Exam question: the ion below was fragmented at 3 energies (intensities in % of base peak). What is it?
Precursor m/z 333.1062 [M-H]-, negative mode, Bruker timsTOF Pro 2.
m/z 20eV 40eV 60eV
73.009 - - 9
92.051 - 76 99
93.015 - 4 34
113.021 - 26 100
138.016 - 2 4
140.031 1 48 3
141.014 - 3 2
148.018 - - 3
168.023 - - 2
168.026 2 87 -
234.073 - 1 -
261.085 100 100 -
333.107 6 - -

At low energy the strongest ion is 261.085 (C14H11F2N2O-), but at high energy 113.021 (C6H3F2-) outgrows it.
fragments	261.085 C14H11F2N2O-; 168.026 C8H4F2NO-; 140.031 C7H4F2N-; 113.021 C6H3F2-; 93.015 C6H2F-; 92.051 C6H6N-
formula	C17H16F2N2O3
smiles	Cc1ccc(C(=O)N(CCC(=O)O)Cc2ccc(F)c(F)c2)cn1
